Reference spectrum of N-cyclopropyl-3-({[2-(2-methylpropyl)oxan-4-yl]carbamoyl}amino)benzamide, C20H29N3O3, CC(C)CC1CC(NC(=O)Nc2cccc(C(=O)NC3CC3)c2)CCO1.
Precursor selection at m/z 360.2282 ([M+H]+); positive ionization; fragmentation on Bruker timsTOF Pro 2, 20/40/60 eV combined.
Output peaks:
- Major (over 30%): 360.229 [C20H30N3O3+]; 303.171 [C17H23N2O3+]; 220.109 [C11H14N3O2+]; 163.051 [C8H7N2O2+]; 158.154 [C9H20NO+]; 146.025 [C8H4NO2+]
- Moderate (5 to 30%): 258.125 [C14H16N3O2+]; 141.128 [C9H17O+]; 123.117 [C9H15+]; 118.029 [C7H4NO+]; 90.035 [C6H4N+]; 81.071 [C6H9+]
CCS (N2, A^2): 197.6
